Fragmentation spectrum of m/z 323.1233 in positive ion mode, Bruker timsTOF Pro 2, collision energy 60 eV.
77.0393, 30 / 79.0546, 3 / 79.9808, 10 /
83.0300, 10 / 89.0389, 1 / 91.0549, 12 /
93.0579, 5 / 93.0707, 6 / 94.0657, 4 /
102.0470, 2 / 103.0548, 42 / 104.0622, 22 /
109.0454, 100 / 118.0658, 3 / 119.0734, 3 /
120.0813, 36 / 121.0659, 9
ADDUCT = [M+H]+
NEUTRAL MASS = 322.1151
FORMULA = C16H19FN2O2S
PRECURSOR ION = C16H20FN2O2S+
FRAGMENTS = 120.0813 C8H10N+; 119.0734 C8H9N+; 109.0454 C7H6F+; 104.0622 C8H8+; 79.9808 H2NO2S+; 79.0546 C6H7+
SMILES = c1cc(S(N)(=O)=O)ccc1C(C)N(C)Cc1ccccc1F
